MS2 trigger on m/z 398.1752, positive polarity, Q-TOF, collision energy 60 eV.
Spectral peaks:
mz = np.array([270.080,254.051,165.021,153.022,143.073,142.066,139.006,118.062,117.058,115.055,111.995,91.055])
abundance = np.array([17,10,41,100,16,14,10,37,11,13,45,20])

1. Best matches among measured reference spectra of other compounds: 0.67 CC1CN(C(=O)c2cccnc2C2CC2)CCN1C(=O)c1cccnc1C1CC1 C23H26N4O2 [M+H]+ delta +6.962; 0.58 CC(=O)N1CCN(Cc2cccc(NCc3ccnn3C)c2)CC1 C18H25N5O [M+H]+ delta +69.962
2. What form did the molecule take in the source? [M+H]+
3. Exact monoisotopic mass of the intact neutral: 397.1669
4. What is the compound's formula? C21H24ClN5O
5. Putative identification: 1-[4-({2-[({6-chloroimidazo[1,2-a]pyridin-2-yl}methyl)amino]phenyl}methyl)piperazin-1-yl]ethan-1-one
6. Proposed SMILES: CC(=O)N1CCN(Cc2ccccc2NCc2cn3cc(Cl)ccc3n2)CC1
